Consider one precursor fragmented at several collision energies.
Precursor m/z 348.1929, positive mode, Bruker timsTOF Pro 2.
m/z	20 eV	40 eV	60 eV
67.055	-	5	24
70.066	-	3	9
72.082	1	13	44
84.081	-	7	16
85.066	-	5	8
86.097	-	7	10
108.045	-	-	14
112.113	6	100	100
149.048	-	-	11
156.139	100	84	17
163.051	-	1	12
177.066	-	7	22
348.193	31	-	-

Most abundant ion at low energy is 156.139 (C9H18NO+); at high energy it is 112.113 (C7H14N+).
adduct: [M+H]+
fragments: 177.066 C9H9N2O2+; 163.051 C8H7N2O2+; 156.139 C9H18NO+; 149.048 C8H7NO2+; 112.113 C7H14N+; 108.045 C6H6NO+; 84.081 C5H10N+; 72.082 C4H10N+
formula: C18H25N3O4
smiles: CC(C)C(NC1CCOCC1)C(=O)Nc1ccc2oc(=O)n(C)c2c1
